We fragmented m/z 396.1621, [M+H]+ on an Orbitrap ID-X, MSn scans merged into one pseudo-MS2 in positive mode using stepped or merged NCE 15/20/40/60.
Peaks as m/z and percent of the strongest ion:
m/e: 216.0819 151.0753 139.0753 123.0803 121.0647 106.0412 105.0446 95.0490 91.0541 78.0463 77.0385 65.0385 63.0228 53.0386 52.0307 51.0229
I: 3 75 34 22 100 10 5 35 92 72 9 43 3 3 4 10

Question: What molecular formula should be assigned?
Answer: C23H22FNO4
Question: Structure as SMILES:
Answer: COc1ccc(OC)c(CN(C(C)=O)c2cc(F)ccc2Oc2ccccc2)c1
